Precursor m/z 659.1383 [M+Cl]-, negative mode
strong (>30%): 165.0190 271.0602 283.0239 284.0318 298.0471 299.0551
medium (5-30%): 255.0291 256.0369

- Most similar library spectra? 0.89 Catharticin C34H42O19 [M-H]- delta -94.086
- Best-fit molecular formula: C28H32O16
- Main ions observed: 299.0551 C16H11O6-; 271.0602 C15H11O5-
- Total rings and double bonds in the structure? 13
- Any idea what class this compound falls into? Flavonoid glycosides
- Classify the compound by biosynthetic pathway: Shikimates and Phenylpropanoids > Flavonoids > Flavonols
- Give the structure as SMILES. COc1cc(O)c2c(=O)c(OC3OC(CO)C(O)C(O)C3O)c(-c3ccc(OC4OC(CO)C(O)C(O)C4O)cc3)oc2c1
- Molecule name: Complanatuside
- MS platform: Orbitrap ID-X
- Which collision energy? NCE 60
